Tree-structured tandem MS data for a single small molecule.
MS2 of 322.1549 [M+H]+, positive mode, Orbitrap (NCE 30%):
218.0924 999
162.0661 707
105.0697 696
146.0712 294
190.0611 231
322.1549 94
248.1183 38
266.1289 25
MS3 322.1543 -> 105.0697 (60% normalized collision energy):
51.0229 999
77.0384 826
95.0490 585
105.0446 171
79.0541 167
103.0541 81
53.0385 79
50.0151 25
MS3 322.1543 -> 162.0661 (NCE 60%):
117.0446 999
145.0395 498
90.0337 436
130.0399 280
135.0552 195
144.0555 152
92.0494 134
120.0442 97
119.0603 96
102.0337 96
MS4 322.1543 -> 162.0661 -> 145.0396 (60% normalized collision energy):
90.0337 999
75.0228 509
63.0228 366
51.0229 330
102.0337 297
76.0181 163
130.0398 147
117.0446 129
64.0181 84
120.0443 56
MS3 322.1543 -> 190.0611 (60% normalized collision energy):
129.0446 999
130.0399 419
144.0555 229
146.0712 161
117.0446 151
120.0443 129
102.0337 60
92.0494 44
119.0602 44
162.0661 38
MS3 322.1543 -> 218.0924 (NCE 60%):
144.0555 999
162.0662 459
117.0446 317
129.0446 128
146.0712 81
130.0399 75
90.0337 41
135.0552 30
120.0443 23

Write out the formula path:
C19H20N3O2+ -(C11H11N3O2)-> C8H9+
C19H20N3O2+ -(C11H12O)-> C8H8N3O+ -(H3N)-> C8H5N2O+
C19H20N3O2+ -(C10H12)-> C9H8N3O2+
C19H20N3O2+ -(C8H8)-> C11H12N3O2+
formula	C19H19N3O2
smiles	CCOC(=O)c1nc(NC(C)c2ccccc2)c2ccccc2n1
